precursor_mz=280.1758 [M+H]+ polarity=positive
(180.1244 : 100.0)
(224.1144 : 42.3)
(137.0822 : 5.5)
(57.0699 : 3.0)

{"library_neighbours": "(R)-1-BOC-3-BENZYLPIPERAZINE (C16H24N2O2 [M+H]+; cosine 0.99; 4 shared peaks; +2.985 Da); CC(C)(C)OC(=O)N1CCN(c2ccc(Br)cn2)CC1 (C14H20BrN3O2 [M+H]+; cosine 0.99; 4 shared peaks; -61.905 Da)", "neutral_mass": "279.1695", "formula": "C13H21N5O2", "rdbe": "6", "smiles": "CC(C)(C)OC(=O)N1CCN(c2ncc(N)cn2)CC1", "name": "tert-butyl 4-(5-aminopyrimidin-2-yl)piperazine-1-carboxylate", "instrument": "Orbitrap ID-X", "collision_energy": "NCE 15"}
